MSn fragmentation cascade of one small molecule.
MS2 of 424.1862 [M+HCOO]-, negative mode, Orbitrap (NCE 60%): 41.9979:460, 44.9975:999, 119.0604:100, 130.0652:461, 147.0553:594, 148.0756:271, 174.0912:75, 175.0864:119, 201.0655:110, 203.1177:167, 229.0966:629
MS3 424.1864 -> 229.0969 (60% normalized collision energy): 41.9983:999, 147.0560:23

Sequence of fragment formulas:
C23H26N3O5- -(C10H13NO3)-> C13H13N2O2-
Q: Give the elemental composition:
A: C22H25N3O3
Q: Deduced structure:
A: O=C(NCc1cccc(NC(=O)C2CCC2)c1)NC1c2ccccc2CC1O
